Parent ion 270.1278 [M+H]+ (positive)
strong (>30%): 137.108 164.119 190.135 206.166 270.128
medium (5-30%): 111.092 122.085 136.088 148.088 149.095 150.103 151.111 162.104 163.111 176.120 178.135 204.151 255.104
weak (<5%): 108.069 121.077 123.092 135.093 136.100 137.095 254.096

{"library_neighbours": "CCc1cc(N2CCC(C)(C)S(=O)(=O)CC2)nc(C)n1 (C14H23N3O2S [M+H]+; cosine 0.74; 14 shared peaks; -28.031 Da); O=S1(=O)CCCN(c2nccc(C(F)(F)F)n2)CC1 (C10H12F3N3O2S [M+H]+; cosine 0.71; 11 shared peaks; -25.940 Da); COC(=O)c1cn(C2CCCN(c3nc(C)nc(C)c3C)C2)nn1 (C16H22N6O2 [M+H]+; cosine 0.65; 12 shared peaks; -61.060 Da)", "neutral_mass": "269.1198", "formula": "C12H19N3O2S", "smiles": "CC(C)c1cc(N2CCCS(=O)(=O)CC2)ncn1", "instrument": "Bruker timsTOF Pro 2", "collision_energy": "40 eV", "ccs": "161.2"}
